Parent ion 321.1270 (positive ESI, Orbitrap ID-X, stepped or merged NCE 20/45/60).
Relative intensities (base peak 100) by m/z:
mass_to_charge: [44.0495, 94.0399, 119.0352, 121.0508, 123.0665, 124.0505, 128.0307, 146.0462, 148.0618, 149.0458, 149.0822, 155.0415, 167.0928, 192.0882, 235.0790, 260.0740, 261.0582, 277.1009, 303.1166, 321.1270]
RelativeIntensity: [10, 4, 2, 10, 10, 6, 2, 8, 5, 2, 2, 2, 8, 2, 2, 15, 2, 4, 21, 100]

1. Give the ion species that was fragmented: [M+H]+
2. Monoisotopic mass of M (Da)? 320.1197
3. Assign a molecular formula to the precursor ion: C14H15F2N6O+
4. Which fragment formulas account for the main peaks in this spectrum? 303.1166 C14H13F2N6+; 277.1009 C12H11F2N6+; 260.0740 C12H8F2N5+; 148.0618 C6H6N5+; 146.0462 C6H4N5+; 44.0495 C2H6N+
5. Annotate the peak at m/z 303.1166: C14H13F2N6+
6. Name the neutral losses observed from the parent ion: H2O (water) to 303.1166
7. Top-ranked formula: C14H14F2N6O
8. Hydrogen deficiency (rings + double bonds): 10
9. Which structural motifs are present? alcohol, aniline nitrogen, benzene ring, pyrazole, pyrimidine, aryl fluoride
10. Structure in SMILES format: n1(C)ncc2c(NCCO)nc(Nc3ccc(F)c(F)c3)nc21
